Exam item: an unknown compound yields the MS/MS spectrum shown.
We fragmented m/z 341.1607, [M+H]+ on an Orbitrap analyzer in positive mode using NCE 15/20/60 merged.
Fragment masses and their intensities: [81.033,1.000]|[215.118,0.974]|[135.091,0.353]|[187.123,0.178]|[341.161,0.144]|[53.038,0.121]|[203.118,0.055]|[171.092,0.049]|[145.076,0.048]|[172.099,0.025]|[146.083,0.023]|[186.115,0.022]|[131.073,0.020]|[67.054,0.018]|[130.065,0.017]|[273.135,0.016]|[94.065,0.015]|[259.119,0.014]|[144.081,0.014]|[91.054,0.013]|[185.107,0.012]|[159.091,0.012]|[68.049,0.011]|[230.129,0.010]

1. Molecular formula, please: C18H20N4O3
2. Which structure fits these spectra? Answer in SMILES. Cc1cc(C(=O)N(Cc2cc(C3CC3)n(C)n2)Cc2ccco2)no1
